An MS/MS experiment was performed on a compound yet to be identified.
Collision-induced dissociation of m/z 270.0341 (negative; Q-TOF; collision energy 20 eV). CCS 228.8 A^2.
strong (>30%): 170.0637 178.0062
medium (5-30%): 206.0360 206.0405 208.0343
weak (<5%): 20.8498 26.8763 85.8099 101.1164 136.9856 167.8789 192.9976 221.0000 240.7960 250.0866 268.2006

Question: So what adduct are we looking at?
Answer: [M-H]-
Question: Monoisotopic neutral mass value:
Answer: 271.0411
Question: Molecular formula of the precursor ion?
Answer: C12H10ClFNO3-
Question: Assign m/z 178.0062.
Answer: C9H5ClNO-
Question: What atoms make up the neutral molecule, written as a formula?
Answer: C12H11ClFNO3
Question: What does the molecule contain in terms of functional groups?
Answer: carboxylic acid; amide; benzene ring; pyrrolidine; aryl fluoride; aryl chloride
Question: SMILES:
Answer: C1(C(=O)O)CCCN1C(=O)c1cc(Cl)ccc1F
Question: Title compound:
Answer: (2R)-1-(5-chloro-2-fluorobenzoyl)pyrrolidine-2-carboxylic acid
